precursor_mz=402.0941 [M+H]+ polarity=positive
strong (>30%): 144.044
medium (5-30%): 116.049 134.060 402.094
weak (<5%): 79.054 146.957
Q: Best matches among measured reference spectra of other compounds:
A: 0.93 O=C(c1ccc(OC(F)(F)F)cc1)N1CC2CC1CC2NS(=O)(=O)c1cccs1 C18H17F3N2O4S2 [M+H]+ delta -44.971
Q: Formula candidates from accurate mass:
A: C19H19N3O3S2 (+0.1 ppm), C16H20FN3O4S2 (-2.7 ppm), C13H21ClF5NO3S (+4.3 ppm); 93 CHNOPSFCl formulas within 5 ppm
Q: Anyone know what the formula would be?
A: C19H19N3O3S2
Q: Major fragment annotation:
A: 144.044 C9H6NO+; 116.049 C8H6N+
Q: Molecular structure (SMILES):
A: O=C(c1ccc2cc[nH]c2c1)N1CC2CC1CC2NS(=O)(=O)c1cccs1
Q: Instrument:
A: Orbitrap ID-X
Q: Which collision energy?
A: merged NCE 20/30/60
